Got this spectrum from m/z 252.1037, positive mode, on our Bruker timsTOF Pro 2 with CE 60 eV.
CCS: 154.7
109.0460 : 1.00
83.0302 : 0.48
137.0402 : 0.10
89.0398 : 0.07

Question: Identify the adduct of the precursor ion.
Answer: [M+H]+
Question: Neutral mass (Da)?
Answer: 251.0958
Question: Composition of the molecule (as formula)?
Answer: C13H14FNO3
Question: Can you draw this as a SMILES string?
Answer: Cc1ccc(C(=O)N2CCC(C(=O)O)C2)cc1F
